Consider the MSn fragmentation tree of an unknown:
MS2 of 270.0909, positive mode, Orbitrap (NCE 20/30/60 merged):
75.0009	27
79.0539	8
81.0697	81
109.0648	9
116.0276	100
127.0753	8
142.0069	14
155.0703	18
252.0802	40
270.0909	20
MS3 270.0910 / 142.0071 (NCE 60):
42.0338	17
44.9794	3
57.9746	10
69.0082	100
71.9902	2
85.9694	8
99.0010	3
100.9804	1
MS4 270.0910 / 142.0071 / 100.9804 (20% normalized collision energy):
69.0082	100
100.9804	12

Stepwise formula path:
C11H16N3O3S+, minus C7H12O2 gives C4H4N3OS+, minus C2H3N gives C2HN2OS+
1. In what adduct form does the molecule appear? [M+H]+
2. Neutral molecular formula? C11H15N3O3S
3. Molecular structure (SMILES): C(=O)(Nc1nnc(C)s1)C1CCCCC1C(=O)O
